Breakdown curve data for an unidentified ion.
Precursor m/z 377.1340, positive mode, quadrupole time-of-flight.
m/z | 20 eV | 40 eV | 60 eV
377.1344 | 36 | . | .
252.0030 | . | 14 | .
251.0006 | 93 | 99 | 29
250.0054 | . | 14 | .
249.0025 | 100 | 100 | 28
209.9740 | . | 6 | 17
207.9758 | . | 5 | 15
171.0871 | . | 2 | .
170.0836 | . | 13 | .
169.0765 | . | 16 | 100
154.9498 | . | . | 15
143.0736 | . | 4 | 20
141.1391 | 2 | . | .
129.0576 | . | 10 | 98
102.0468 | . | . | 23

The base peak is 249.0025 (C11H10BrN2+) when the collision energy is low and 169.0765 (C11H9N2+) when it is high.
1. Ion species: [M+H]+
2. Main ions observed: 249.0025 C11H10BrN2+; 170.0836 C11H10N2+; 169.0765 C11H9N2+; 154.9498 C6H4Br+
3. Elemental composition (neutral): C18H25BrN4
4. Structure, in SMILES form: CNCC1CCCN(Cc2cn(-c3ccc(Br)cc3)nc2C)C1
5. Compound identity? [(1-{[1-(4-bromophenyl)-3-methyl-1H-pyrazol-4-yl]methyl}piperidin-3-yl)methyl](methyl)amine
